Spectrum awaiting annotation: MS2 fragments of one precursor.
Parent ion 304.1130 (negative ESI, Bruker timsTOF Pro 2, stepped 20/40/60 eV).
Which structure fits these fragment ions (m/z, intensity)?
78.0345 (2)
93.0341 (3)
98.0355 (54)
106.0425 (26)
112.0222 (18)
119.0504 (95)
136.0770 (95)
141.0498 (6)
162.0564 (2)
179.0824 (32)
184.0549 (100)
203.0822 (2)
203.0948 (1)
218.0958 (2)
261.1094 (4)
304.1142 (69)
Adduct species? [M-H]-. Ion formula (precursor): C15H18N3O2S-. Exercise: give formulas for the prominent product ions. 184.0549 C7H10N3OS-, 179.0824 C9H11N2O2-, 136.0770 C8H10NO-, 119.0504 C8H7O-, 112.0222 C5H6NS-. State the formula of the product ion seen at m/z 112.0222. C5H6NS-. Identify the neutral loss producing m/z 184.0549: C8H8O. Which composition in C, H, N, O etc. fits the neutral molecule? C15H19N3O2S. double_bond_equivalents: 8. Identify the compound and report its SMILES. CCc1cnc(CNC(=O)NCCc2ccc(O)cc2)s1. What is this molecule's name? 3-[(5-ethyl-1,3-thiazol-2-yl)methyl]-1-[2-(4-hydroxyphenyl)ethyl]urea.
